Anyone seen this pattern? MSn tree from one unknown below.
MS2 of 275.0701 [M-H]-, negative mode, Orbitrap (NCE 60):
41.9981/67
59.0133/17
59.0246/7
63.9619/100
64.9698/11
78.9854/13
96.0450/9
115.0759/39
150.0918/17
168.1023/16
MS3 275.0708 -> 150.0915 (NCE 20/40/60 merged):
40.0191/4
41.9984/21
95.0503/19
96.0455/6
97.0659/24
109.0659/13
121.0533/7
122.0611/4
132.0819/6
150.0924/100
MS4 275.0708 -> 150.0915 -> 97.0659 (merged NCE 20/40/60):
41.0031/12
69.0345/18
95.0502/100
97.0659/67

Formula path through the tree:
C10H15N2O5S- -(CH3NO4S)-> C9H12NO- -(C3H3N)-> C6H9O-
- Neutral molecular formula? C10H16N2O5S
- Canonical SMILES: O=C(O)CCCCC1C2NC(=O)NC2CS1(=O)=O
- Any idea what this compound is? Biotin sulfone
